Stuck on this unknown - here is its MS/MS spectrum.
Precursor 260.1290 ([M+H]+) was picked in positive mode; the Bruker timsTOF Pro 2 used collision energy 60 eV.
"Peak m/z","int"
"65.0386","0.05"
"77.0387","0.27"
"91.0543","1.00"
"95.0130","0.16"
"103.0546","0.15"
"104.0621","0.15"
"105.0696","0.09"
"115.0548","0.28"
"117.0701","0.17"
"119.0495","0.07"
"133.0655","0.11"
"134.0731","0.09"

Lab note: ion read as [M+H]+, so M = 260.1290 - 1.0073 = 259.1217 Da.
My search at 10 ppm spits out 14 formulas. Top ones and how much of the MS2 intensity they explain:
C15H17NO3 +3.4 ppm, 100%
C13H14FN5 -6.2 ppm, 83%
C9H18N5O2P +7.4 ppm, 89%
C8H14FN7O2 +9.3 ppm, 100%
Tie-break: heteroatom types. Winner C15H17NO3 (+3.4 ppm, RDBE 8); runner-up C8H14FN7O2 needs more element kinds.
Top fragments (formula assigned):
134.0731 C9H10O+, loss of C6H8NO2
133.0655 C9H9O+, loss of C6H9NO2
117.0701 C9H9+, loss of C6H9NO3
115.0548 C9H7+, loss of C6H11NO3
104.0621 C8H8+, loss of C7H10NO3
103.0546 C8H7+, loss of C7H11NO3
95.0130 C5H3O2+, loss of C10H15NO
91.0543 C7H7+, loss of C8H11NO3; benzyl/tropylium
77.0387 C6H5+, loss of C9H13NO3; phenyl
Substructures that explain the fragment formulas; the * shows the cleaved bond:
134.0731 *Cc1cc(C)ccc1OC
133.0655 *Cc1cc(C)ccc1OC
117.0701 *CCc1cc(C)ccc1*
115.0548 *CCc1cc(C)ccc1*
Identified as Cc1ccc(OC)c(CCNC(=O)c2ccco2)c1 (molecular formula C15H17NO3).
Isomeric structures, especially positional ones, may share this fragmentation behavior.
